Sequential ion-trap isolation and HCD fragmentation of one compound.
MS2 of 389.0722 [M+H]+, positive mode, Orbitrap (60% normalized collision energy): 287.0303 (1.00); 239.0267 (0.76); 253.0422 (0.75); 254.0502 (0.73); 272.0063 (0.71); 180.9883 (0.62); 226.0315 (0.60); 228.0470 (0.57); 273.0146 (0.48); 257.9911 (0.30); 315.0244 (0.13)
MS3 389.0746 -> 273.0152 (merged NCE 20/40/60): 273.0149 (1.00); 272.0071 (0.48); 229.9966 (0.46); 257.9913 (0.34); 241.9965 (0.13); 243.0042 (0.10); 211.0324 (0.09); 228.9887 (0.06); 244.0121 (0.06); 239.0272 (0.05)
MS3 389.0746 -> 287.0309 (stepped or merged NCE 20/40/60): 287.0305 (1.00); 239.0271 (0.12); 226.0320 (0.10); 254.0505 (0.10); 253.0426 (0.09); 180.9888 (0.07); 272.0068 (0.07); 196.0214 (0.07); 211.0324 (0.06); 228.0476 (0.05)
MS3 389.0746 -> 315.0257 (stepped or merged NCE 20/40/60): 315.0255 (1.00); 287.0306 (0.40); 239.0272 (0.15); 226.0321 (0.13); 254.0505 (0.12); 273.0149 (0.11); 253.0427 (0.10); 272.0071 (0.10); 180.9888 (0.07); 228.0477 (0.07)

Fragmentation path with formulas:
C17H17N4O3S2+ -(C4H8N2O2)-> C13H9N2OS2+
C17H17N4O3S2+ -(C3H6N2O2)-> C14H11N2OS2+
C17H17N4O3S2+ -(C2H6N2O)-> C15H11N2O2S2+
Proposed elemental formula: C17H16N4O3S2
Propose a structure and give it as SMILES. O(C)c1cccc(-c2csc3ncnc(SCC(=O)NC(=O)NC)c23)c1
